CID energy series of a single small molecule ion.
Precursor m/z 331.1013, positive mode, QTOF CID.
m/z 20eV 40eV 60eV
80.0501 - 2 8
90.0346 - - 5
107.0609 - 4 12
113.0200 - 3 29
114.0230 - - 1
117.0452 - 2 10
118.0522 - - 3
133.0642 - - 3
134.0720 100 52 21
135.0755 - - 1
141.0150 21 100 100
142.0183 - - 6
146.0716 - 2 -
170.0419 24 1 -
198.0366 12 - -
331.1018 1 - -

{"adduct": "[M+H]+", "fragments": "198.0366 C9H6F2NO2+, 170.0419 C8H6F2NO+, 141.0150 C7H3F2O+, 113.0200 C6H3F2+", "formula": "C16H12F2N4O2", "smiles": "O=C(CNC(=O)c1ccc(F)cc1F)Nc1ccc2c[nH]nc2c1", "name": "2-[(2,4-difluorophenyl)formamido]-N-(2H-indazol-6-yl)acetamide"}
